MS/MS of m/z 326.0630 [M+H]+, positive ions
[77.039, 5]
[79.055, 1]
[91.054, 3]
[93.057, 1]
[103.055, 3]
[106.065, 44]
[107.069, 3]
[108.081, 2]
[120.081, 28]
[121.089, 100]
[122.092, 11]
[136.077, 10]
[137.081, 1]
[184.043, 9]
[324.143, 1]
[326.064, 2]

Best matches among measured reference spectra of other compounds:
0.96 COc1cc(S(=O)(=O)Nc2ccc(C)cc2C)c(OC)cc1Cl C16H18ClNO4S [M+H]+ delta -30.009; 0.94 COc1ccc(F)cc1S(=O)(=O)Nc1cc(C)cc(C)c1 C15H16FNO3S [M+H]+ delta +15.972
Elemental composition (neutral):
C15H16ClNO3S
Q: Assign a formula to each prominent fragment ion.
184.043 C8H10NO2S+, 121.089 C8H11N+, 120.081 C8H10N+, 106.065 C7H8N+, 77.039 C6H5+
What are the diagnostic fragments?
77.039 = phenyl
Annotation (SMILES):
COc1ccc(Cl)cc1S(=O)(=O)Nc1cccc(C)c1C
Instrument:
Bruker timsTOF Pro 2
Which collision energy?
stepped 20/40/60 eV
CCS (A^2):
170.9
